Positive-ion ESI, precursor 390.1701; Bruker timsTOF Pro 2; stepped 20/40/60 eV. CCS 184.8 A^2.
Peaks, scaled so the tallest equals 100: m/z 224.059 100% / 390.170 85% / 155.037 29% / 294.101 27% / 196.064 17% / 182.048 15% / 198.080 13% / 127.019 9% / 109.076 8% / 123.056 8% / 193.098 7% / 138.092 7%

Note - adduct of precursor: [M+H]+. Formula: C19H24ClN5O2. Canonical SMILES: CCn1cc(C2OCCC2C(=O)N2CCN(c3ccncc3Cl)CC2)cn1.
